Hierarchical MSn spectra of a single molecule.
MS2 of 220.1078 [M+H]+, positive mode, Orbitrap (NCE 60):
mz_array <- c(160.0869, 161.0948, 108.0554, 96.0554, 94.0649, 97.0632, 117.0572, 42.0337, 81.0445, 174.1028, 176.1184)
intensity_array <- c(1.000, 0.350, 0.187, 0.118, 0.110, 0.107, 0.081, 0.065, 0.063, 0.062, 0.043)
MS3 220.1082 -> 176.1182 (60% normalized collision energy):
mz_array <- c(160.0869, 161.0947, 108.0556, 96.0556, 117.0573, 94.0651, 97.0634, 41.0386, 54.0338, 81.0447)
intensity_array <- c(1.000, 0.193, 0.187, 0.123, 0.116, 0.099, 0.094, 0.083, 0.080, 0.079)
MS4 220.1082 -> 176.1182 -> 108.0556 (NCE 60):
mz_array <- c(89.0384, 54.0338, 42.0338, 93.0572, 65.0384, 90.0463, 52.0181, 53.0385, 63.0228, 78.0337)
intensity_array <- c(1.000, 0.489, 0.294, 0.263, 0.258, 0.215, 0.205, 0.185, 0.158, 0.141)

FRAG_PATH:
C11H14N3O2+ -(CO2)-> C10H14N3+
Which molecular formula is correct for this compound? C11H13N3O2. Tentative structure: Cc1cc(C(=O)O)c(C)n1-c1ccn(C)n1.
